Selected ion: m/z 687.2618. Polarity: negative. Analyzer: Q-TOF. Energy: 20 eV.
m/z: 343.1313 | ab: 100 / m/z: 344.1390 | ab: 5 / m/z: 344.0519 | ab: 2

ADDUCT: [2M-H]-
NEUTRAL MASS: 344.1348
FORMULA: C16H19F3N2O3
PRECURSOR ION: C32H37F6N4O6-
